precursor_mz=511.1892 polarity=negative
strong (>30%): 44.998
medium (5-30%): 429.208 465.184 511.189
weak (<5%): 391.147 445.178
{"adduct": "[M+HCOO]-", "candidate_formulas": "C16H25F3N8O5 (+2.1 ppm), C25H32ClFO5 (-2.6 ppm), C14H36ClN6O5PS (+3.4 ppm); 124 CHNOPSFCl formulas within 5 ppm", "formula": "C25H32ClFO5", "fragments": "465.184 C25H31ClFO5-; 445.178 C25H30ClO5-; 429.208 C25H30FO5-; 44.998 CHO2-", "groups": "ester; ketone; alcohol; steroid-type tetracycle", "smiles": "CCC(=O)OC1(C(=O)CCl)C(C)CC2C3CCC4=CC(=O)C=CC4(C)C3(F)C(O)CC21C", "name": "Clobetasol propionate", "instrument": "Orbitrap ID-X", "collision_energy": "NCE 15"}
